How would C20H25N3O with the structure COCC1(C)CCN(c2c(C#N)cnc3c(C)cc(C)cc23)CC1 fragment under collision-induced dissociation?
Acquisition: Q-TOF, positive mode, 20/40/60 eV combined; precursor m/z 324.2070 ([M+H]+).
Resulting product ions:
# big peaks (> 30 %)
324.208 [C20H26N3O+]
# mid-size peaks (5–30 %)
194.072 [C12H8N3+]	195.080	198.103 [C12H12N3+]	210.103 [C13H12N3+]
# small peaks (≤ 5 %)
95.086 [C7H11+]	168.069 [C11H8N2+]	224.119 [C14H14N3+]
